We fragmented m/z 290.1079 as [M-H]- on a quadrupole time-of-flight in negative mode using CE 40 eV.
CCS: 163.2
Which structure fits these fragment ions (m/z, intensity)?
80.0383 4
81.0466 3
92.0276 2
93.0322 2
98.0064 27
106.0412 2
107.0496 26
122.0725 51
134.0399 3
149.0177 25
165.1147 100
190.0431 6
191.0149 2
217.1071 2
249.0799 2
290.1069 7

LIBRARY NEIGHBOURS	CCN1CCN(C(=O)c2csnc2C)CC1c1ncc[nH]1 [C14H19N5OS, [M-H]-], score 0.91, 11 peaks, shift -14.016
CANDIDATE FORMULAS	C13H17N5OS (-0.7 ppm), C10H15F2N5O3 (+3.0 ppm), C9H17N5O6 (-9.3 ppm); 27 CHNOPSFCl formulas within 10 ppm
FORMULA	C13H17N5OS
GROUPS	amide; tertiary amine; piperazine; imidazole
SMILES	Cc1nscc1C(=O)N1CCN(C)C(c2ncc[nH]2)C1
